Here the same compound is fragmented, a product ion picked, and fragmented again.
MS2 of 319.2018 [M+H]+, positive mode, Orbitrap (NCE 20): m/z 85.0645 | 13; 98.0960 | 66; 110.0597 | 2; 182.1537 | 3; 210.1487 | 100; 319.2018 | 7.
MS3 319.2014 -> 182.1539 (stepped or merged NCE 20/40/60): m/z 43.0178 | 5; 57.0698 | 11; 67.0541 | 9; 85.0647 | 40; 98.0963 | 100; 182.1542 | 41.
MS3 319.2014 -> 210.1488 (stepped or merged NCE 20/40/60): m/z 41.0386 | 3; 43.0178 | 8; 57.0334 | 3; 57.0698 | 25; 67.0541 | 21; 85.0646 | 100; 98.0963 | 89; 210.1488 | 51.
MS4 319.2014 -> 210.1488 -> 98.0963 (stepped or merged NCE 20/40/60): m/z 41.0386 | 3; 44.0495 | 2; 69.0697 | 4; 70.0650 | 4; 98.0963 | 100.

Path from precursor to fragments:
C18H27N2O3+ -(C7H7NO2)-> C11H20NO+
C18H27N2O3+ -(C6H7NO)-> C12H20NO2+ -(C6H8O2)-> C6H12N+
- Candidate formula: C18H26N2O3
- Candidate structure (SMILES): Cc1cnccc1OCC1CCN(C(=O)C2CCCCO2)CC1
